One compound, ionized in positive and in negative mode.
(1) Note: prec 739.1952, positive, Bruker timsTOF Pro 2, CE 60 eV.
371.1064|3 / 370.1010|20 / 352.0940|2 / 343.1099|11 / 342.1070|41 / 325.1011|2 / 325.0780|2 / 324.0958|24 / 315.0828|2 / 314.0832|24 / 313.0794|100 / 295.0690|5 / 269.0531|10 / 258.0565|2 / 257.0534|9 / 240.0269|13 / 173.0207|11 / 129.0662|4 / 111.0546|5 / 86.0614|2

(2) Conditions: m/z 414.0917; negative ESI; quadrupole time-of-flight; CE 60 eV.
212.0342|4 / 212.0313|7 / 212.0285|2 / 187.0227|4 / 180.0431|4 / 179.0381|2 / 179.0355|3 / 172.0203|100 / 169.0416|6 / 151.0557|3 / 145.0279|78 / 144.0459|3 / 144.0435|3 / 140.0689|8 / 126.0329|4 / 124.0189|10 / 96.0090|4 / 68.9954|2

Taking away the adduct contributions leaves 369.0940 from 739.1952 as [2M+H]+, 369.0935 from 414.0917 as [M+HCOO]-.
{"formula": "C16H14F3N3O4", "fragments": "from the [2M+H]+ precursor, 370.1010 C16H15F3N3O4+; 313.0794 C14H12F3N2O3+; 269.0531 C12H8F3N2O2+; 257.0534 C11H8F3N2O2+; 240.0269 C11H5F3NO2+", "smiles": "O=C1CN(C(=O)c2cc(-c3ccccc3C(F)(F)F)on2)CC(CO)N1"}
